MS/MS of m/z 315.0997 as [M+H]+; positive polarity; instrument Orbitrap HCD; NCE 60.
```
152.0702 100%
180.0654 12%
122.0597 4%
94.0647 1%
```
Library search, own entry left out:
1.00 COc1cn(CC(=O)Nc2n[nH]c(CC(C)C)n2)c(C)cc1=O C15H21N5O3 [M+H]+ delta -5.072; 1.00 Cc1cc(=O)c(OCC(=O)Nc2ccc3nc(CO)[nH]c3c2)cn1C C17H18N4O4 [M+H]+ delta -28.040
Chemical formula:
C13H18N2O5S
Precursor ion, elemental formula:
C13H19N2O5S+
Contained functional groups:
amide; sulfone; methoxy; pyridine
Tentative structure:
COc1cn(CC(=O)NC2CCS(=O)(=O)C2)c(C)cc1=O
